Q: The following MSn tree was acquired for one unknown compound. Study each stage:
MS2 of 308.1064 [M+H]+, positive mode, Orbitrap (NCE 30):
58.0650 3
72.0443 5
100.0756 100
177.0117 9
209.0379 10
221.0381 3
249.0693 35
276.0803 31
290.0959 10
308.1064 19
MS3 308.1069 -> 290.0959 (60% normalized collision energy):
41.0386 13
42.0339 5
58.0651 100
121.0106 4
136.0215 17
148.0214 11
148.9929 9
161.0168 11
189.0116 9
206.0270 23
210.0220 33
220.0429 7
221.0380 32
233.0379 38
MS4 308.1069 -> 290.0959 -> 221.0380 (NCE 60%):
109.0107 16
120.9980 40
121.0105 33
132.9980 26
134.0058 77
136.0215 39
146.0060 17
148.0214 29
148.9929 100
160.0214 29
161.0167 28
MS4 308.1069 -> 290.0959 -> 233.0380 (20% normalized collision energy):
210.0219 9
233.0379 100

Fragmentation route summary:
C14H18N3O3S+ -(H2O)-> C14H16N3O2S+ -(C4H7N)-> C10H9N2O2S+
C14H18N3O3S+ -(H2O)-> C14H16N3O2S+ -(C3H7N)-> C11H9N2O2S+
- Candidate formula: C14H17N3O3S
- Putative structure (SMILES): COC(=O)c1cnc(NCCCNC(C)=O)c2ccsc12
